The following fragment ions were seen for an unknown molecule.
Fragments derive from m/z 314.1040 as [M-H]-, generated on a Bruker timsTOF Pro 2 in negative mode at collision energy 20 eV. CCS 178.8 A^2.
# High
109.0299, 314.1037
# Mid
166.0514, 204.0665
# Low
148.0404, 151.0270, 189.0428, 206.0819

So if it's [M-H]-, the molecule itself is 314.1040 + 1.0073 = 315.1113 Da.
Accurate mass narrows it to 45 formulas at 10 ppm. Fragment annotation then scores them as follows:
C10H17N7O3S -0.3 ppm, 100%
C14H18FNO6 -1.7 ppm, 100%
C17H17NO5 +1.9 ppm, 100%
C11H18N5O4P +5.2 ppm, 100%
Parsimony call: C17H17NO5 (+1.9 ppm, RDBE 10) beats C10H17N7O3S, which covers the fragments equally but needs more heteroatom kinds.
Annotated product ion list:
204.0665 C11H10NO3-, loss of C6H6O2
166.0514 C8H8NO3-, loss of C9H8O2
109.0299 C6H5O2-, loss of C11H11NO3
The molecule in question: N-[(2,3-dihydro-1,4-benzodioxin-2-yl)methyl]-2-hydroxy-4-methoxybenzamide (C17H17NO5), SMILES N(CC1COc2ccccc2O1)C(=O)c1ccc(OC)cc1O.
